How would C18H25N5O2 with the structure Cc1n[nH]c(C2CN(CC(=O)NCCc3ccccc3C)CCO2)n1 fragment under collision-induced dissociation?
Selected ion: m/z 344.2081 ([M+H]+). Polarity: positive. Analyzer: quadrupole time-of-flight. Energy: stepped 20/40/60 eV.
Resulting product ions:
#m/e	height	Annotation
84.0446	6	C4H6NO+
91.0544	4	C7H7+
98.0603	10	C5H8NO+
110.0716	57	C5H8N3+
117.0700	3	C9H9+
119.0860	19	C9H11+
134.0719	3	C7H8N3+
151.0984	6	C7H11N4+
153.1140	14	C7H13N4+
181.1090	63	C8H13N4O+
247.1443	10	C14H19N2O2+
344.2089	100	C18H26N5O2+
